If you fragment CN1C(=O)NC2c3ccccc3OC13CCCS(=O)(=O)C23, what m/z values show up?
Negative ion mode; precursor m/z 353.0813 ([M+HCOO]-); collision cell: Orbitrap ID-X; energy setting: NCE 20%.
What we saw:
44.9980	100
200.1087	5
243.1144	2
264.0710	13
307.0772	13
